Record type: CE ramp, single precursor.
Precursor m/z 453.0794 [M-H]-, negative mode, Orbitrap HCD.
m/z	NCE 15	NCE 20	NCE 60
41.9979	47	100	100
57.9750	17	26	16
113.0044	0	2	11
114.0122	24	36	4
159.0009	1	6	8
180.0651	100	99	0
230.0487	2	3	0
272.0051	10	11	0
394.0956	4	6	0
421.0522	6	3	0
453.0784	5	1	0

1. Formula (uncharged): C20H18N6O3S2
2. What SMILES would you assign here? COc1cccc(OC)c1C(=O)NC(=S)Nc1cccc(-c2nn3c(C)nnc3s2)c1
